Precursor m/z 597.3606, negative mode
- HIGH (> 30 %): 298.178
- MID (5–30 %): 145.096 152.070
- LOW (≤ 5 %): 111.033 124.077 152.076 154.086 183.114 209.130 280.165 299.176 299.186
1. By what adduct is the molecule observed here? [2M-H]-
2. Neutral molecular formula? C14H25N3O4
3. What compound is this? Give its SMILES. CC(C)N1CC(C(=O)N(CCN(C)C)CC(=O)O)CC1=O
4. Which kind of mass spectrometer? Bruker timsTOF Pro 2
5. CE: 40 eV
6. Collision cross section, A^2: 248.2
